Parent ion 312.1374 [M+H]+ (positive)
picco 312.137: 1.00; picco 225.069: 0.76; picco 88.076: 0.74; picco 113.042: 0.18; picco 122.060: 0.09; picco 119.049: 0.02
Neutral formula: C14H21N3O3S. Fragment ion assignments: 225.069 C10H13N2O2S+, 113.042 C6H9S+, 88.076 C4H10NO+. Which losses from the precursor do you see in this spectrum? C4H9NO (morpholine) to 225.069. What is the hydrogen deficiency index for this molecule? 6. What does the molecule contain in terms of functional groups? amide, tertiary amine, thioether, morpholine. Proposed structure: C1CC(CNC(=O)c2ccno2)(N2CCOCC2)CCS1. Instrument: Orbitrap ID-X. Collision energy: 20% (normalized).
